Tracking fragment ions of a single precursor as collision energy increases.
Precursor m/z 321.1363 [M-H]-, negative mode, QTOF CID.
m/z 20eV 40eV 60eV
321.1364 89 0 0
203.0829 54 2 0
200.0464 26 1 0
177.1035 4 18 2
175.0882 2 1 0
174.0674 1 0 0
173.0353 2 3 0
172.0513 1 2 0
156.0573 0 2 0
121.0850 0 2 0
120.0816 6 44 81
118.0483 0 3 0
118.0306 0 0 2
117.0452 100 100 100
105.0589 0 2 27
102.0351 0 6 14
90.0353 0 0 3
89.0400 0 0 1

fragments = 203.0829 C11H11N2O2-; 200.0464 C10H6N3O2-; 177.1035 C10H13N2O-; 120.0816 C8H10N-; 117.0452 C7H5N2-; 105.0589 C7H7N-; 102.0351 C7H4N-
formula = C18H18N4O2
smiles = N(CC(=O)Nc1cccc(CC)c1)C(=O)c1cnn2ccccc12
